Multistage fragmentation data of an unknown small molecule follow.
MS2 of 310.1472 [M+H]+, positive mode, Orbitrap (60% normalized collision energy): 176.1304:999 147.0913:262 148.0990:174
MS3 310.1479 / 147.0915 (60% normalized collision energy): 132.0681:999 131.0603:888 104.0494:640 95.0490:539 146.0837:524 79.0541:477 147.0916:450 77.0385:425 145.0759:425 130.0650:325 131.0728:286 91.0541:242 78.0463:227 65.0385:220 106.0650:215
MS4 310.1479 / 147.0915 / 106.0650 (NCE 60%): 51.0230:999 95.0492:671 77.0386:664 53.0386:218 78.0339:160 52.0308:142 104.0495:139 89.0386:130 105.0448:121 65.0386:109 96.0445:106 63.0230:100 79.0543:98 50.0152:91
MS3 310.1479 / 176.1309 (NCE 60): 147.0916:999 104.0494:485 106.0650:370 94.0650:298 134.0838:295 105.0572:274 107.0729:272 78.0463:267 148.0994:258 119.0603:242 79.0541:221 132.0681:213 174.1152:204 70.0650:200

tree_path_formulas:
C14H18F2N5O+, minus C5H7F2N3O gives C9H11N2+, minus C2H3N gives C7H8N+
- What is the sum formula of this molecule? C14H17F2N5O
- Predicted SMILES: Cc1cc(CNc2nnc(C(F)F)o2)cc(N2CCCC2)n1
